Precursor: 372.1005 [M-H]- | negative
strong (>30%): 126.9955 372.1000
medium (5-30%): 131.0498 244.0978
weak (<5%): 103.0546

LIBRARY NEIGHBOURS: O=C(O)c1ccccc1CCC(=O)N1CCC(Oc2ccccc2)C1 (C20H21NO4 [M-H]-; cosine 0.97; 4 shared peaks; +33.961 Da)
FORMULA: C20H20ClNO4
PRECURSOR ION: C20H19ClNO4-
SMILES: N1(C(=O)CCc2ccccc2C(=O)O)CCC(Oc2ccccc2Cl)C1
INSTRUMENT: Bruker timsTOF Pro 2
COLLISION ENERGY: 20/40/60 eV combined
CCS: 185.4
